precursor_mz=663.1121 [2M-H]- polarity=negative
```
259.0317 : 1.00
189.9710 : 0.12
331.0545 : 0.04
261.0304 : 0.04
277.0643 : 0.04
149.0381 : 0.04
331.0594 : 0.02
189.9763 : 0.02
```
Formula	C13H17ClN2O4S
Groups	carboxylic acid, tertiary amine, sulfonamide, benzene ring, piperazine, aryl chloride
Smiles	O=C(O)CCN1CCN(S(=O)(=O)c2ccccc2Cl)CC1
Instrument	Bruker timsTOF Pro 2
Collision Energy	60 eV
Ccs	227.9
